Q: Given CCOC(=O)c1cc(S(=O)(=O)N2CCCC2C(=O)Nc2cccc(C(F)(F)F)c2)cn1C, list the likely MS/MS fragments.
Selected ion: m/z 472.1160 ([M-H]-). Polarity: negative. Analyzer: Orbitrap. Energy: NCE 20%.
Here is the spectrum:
Peak m/z,Relative,assignment
160.0382,0.404,C7H5F3N-
216.0339,1.000,C8H10NO4S-
311.0709,0.086,C13H15N2O5S-
472.1162,0.753,C20H21F3N3O5S-
